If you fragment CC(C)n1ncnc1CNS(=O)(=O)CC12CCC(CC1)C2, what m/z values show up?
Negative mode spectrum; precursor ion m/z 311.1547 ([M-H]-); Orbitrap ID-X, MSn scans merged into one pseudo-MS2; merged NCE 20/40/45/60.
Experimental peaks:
Ion m/z	norm. int. %	assignment
311.155	100	C14H23N4O2S-
188.075	91	C8H14NO2S-
78.973	51	HNO2S-
83.061	36
63.962	29	O2S-
269.108	13	C11H17N4O2S-
183.012	12
173.064	8	C8H13O2S-
119.050	6
68.025	5	C2H2N3-
61.971	3	NOS-
41.014	2
